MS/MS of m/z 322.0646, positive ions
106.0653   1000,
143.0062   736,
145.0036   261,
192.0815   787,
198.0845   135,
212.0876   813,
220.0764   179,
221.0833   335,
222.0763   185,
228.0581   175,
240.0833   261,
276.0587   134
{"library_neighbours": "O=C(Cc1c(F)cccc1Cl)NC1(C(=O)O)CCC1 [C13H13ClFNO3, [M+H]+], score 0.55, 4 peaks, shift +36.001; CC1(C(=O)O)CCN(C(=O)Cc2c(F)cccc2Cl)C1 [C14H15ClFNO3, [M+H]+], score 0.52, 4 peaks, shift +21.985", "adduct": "[M+H]+", "formula": "C16H13ClFNO3", "precursor_ion": "C16H14ClFNO3+", "fragments": "212.0876 C14H11FN+, 143.0062 C7H5ClF+, 106.0653 C7H8N+", "smiles": "O=C(O)Cc1cccc(NC(=O)Cc2c(F)cccc2Cl)c1", "instrument": "Bruker timsTOF Pro 2", "collision_energy": "40 eV", "ccs": "168.6"}
